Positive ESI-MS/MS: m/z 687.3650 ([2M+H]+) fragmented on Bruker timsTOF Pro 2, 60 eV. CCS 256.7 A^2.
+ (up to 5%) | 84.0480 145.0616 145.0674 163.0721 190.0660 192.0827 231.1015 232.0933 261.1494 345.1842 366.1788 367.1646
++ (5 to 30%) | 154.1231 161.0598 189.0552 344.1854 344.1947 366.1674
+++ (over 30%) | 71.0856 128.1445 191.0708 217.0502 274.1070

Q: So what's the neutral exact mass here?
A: 343.1784
Q: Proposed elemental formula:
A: C20H25NO4
Q: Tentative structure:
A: COc1ccc2c(CC(=O)N(C3CC3)C(C)C(C)C)cc(=O)oc2c1
